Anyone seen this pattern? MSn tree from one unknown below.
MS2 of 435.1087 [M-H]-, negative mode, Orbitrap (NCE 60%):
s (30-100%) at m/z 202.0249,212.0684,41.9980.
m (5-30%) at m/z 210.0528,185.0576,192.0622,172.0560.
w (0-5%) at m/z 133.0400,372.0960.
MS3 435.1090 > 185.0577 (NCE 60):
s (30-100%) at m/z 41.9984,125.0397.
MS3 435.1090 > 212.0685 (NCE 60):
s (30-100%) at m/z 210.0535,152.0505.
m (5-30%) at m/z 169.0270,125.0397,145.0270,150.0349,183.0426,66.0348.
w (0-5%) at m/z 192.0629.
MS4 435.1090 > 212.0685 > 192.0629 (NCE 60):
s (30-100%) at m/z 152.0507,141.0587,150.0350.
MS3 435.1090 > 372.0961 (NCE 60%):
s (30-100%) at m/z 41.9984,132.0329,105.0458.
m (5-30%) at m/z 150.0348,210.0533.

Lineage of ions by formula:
C20H15F4N4O3- -(C10H7FN4O3)-> C10H8F3-
C20H15F4N4O3- -(C9H6FN3O3)-> C11H9F3N- -(FH)-> C11H8F2N-
FORMULA	C20H16F4N4O3
SMILES	[nH]1c(=O)[nH]c(=O)c2c(C)cc(C(=O)N3CCC(F)(c4cccc(C(F)(F)F)c4)C3)nc12
